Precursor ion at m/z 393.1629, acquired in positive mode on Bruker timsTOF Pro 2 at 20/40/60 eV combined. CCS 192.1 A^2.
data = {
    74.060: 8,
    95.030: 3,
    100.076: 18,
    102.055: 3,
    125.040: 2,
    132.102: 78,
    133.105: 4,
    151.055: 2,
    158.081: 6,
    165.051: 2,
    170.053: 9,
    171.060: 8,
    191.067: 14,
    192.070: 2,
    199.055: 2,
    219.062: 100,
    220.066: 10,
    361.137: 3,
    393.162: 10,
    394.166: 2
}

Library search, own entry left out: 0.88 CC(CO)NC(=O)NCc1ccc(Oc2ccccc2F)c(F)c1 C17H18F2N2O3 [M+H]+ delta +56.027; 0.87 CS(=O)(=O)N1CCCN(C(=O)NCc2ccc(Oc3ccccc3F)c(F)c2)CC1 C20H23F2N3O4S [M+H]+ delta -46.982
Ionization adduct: [M+H]+
How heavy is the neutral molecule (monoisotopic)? 392.1548
Possible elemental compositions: C11H24F3N6O4P (+1.9 ppm), C20H22F2N2O4 (+2.2 ppm), C19H27ClF2O4 (-2.5 ppm), C22H29ClO2S (-5.2 ppm), C26H20N2O2 (+8.0 ppm); 133 CHNOPSFCl formulas within 10 ppm
Candidate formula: C20H22F2N2O4
Name: N-{[3-fluoro-4-(2-fluorophenoxy)phenyl]methyl}-2-(methoxymethyl)morpholine-4-carboxamide
Predicted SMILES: COCC1CN(C(=O)NCc2ccc(Oc3ccccc3F)c(F)c2)CCO1
